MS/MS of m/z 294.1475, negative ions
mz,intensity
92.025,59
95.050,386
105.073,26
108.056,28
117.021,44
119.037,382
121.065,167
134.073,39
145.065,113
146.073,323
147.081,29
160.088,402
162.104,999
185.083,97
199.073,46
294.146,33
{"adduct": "[M-H]-", "neutral_mass": "295.1545", "candidate_formulas": "C17H20F3N (0.0 ppm), C15H17N7 (+0.8 ppm), C11H23ClFN5O (-9.3 ppm); 21 CHNOPSFCl formulas within 10 ppm", "formula": "C15H17N7", "fragments": "162.104 C9H12N3-; 160.088 C9H10N3-; 95.050 C4H5N3-", "smiles": "Cc1n[nH]c(C2CN(c3ccnc(C#N)n3)CC2C2CC2)n1", "instrument": "Bruker timsTOF Pro 2", "collision_energy": "40 eV", "ccs": "177.0"}
